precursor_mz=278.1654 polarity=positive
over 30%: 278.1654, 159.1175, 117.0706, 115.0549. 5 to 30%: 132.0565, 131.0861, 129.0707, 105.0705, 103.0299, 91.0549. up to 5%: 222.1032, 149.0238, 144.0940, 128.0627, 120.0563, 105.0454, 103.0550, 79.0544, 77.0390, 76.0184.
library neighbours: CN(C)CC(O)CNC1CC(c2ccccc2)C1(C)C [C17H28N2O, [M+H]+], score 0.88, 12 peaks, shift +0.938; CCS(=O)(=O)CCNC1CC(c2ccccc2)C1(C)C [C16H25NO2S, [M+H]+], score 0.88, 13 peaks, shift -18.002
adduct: [M+H]+
neutral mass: 277.1579
candidate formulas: C18H19N3 (+0.8 ppm), C8H17F2N9 (+2.3 ppm), C10H23N5O2S (+3.2 ppm), C17H24ClN (-5.8 ppm); 11 CHNOPSFCl formulas within 10 ppm
formula: C18H19N3
fragments: 159.1175 C12H15+; 117.0706 C9H9+; 115.0549 C9H7+; 105.0705 C8H9+; 91.0549 C7H7+
smiles: CC(C)C1c2ccccc2CCN1c1cccc(C#N)n1
instrument: Bruker timsTOF Pro 2
collision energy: stepped 20/40/60 eV
ccs: 168.4
